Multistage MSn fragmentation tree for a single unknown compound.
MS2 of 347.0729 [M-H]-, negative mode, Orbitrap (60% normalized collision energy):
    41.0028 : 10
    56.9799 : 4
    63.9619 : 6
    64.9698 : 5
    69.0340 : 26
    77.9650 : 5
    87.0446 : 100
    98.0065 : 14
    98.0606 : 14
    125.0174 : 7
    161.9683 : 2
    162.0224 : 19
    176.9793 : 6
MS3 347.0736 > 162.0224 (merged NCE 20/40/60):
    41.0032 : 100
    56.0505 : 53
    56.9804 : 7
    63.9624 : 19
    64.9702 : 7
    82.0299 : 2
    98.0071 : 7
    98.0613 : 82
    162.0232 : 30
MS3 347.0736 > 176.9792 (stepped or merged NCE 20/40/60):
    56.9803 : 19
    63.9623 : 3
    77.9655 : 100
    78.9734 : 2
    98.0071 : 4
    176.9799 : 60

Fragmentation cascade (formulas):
C13H19N2O5S2- -(C8H11NO2S)-> C5H8NO3S-
C13H19N2O5S2- -(C9H14O3)-> C4H5N2O2S2-
Q: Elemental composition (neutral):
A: C13H20N2O5S2
Q: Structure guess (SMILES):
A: Cc1ncc(S(=O)(=O)N2CCC(O)(C(C)(C)C(=O)O)CC2)s1
